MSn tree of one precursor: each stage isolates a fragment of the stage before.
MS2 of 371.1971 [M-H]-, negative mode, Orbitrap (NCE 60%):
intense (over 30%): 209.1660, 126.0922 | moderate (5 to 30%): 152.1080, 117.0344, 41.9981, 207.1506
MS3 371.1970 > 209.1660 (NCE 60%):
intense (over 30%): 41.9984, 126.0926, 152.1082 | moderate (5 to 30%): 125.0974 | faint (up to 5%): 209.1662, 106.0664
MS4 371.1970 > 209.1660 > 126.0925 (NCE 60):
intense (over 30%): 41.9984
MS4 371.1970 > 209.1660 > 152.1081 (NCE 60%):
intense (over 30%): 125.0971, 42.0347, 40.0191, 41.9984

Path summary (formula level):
C21H27N2O4- -(C9H6O3)-> C12H21N2O- -(C5H9N)-> C7H12NO-
C21H27N2O4- -(C9H6O3)-> C12H21N2O- -(C3H7N)-> C9H14NO-
Which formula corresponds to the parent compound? C21H28N2O4
What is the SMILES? O=C(O)c1ccc(CC(=O)N2CCC(NC(=O)C3CCCCC3)CC2)cc1
